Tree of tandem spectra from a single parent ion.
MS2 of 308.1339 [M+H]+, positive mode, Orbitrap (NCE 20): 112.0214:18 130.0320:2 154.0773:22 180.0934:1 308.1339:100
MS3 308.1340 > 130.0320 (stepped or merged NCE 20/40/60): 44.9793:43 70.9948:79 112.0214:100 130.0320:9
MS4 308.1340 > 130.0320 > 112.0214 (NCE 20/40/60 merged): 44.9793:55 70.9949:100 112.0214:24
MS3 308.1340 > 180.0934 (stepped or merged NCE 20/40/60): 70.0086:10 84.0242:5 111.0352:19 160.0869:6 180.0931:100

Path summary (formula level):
C14H19FN5S+ -(C5H8N2S)-> C9H11FN3+
1. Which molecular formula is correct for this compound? C14H18FN5S
2. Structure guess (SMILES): Cc1nc(CN2CCN(c3ncnc(C)c3F)CC2)cs1
